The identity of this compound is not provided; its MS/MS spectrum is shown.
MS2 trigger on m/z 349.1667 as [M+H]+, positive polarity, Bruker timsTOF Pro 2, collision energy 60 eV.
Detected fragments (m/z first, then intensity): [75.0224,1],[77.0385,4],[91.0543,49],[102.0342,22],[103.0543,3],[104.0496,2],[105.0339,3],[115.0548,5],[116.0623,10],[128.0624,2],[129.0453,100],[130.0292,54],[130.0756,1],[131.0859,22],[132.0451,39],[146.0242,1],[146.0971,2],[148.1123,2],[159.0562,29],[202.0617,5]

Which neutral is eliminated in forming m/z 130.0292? C12H17N3O
Candidate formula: C20H20N4O2
Degrees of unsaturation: 13
Identified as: N-[(4-oxo-3,4-dihydroquinazolin-2-yl)methyl]-3-phenylpyrrolidine-1-carboxamide
Give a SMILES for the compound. O=C(NCc1nc2ccccc2c(=O)[nH]1)N1CCC(c2ccccc2)C1
